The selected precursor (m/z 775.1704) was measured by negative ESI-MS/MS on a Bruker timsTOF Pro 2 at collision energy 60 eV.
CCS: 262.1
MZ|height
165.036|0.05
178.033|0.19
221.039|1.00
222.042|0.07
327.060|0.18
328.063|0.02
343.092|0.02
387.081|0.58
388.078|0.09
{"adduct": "[2M-H]-", "formula": "C19H17FN2O4S", "precursor_ion": "C38H33F2N4O8S2-", "fragments": "221.039 C10H9N2O2S-, 178.033 C9H8NOS-, 165.036 C9H6FO2-", "smiles": "c1cc2c(cc1C(=O)NC(CC(=O)O)c1ccc(F)cc1)NC(=O)C(C)S2"}
